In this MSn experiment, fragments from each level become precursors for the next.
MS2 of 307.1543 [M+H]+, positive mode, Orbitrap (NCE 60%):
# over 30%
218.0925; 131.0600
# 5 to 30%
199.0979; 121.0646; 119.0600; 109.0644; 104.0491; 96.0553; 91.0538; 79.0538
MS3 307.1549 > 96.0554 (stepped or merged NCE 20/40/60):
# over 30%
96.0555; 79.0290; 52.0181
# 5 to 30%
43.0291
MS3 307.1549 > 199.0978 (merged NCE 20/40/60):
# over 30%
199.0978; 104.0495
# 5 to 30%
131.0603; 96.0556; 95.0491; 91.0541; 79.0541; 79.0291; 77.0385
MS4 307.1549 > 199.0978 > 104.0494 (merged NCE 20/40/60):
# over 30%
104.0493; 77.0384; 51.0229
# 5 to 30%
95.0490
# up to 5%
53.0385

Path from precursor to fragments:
C18H19N4O+ -(C7H8O)-> C11H11N4+ -(C4H5N3)-> C7H6N+
1. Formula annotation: C18H18N4O
2. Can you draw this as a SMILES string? Cc1ccc(-n2nc(C(=O)N(C)c3ccccc3)nc2C)cc1
